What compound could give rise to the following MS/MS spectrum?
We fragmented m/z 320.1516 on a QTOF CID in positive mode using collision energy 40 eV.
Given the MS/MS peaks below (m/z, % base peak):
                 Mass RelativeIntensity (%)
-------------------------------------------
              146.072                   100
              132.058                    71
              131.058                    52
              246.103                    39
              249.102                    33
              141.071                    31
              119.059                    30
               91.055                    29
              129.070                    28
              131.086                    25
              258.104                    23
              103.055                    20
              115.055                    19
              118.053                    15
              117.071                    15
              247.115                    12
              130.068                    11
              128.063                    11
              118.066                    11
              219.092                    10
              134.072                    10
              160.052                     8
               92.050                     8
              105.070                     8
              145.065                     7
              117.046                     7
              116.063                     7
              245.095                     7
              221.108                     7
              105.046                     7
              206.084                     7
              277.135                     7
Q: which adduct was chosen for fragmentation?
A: [M+H]+
Q: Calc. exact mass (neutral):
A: 319.1433
Q: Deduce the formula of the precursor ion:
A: C18H18N5O+
Q: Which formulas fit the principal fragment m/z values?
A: 141.071 C11H9+; 129.070 C10H9+; 91.055 C7H7+
Q: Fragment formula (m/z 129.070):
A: C10H9+
Q: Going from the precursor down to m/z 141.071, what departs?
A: C7H9N5O
Q: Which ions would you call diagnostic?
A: 91.055 = benzyl/tropylium
Q: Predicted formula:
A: C18H17N5O
Q: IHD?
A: 13
Q: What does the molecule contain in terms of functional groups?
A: aniline nitrogen; benzene ring; pyrrolidine
Q: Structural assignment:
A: c1ccc(-n2nnnc2N2CCC3(C2)OCc2ccccc23)cc1
